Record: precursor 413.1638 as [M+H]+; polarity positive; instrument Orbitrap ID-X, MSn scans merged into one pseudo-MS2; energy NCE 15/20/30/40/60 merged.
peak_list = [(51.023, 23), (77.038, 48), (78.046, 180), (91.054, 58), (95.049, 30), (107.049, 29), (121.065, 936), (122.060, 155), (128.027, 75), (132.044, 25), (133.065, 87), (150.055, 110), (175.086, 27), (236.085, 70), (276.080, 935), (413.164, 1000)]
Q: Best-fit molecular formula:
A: C21H24N4O3S
Q: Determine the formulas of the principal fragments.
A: 276.080 C13H14N3O2S+, 150.055 C8H8NO2+, 122.060 C7H8NO+, 121.065 C8H9O+, 78.046 C6H6+
Q: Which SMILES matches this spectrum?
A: CCOc1ccc(NC(=O)CSc2nnc(Cc3ccc(OC)cc3)n2C)cc1
